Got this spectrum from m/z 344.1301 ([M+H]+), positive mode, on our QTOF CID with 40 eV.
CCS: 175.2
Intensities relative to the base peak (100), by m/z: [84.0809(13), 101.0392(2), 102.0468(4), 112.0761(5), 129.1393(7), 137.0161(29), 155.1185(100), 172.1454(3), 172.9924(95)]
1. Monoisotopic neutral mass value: 343.1218
2. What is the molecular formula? C16H23Cl2N3O
3. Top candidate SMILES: CC(NC(=O)N1CCC(CN(C)C)C1)c1ccc(Cl)cc1Cl
4. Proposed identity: N-[1-(2,4-dichlorophenyl)ethyl]-3-[(dimethylamino)methyl]pyrrolidine-1-carboxamide
